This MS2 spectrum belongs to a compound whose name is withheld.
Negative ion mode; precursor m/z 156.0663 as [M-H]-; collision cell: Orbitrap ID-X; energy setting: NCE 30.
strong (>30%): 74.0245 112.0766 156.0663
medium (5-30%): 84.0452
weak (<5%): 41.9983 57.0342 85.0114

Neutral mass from [M-H]-: 156.0663 + 1.0073 = 157.0736 Da.
Of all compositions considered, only C7H11NO3 agrees within 5 ppm (error -2.0 ppm, RDBE 3).
Explained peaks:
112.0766 C6H10NO-, loss of carbon dioxide (CO2)
84.0452 C4H6NO-, loss of C3H4O2
74.0245 C2H4NO2-, loss of C5H6O; glycinate
ID: C(NC(=O)C1CCC1)C(=O)O  FORMULA: C7H11NO3
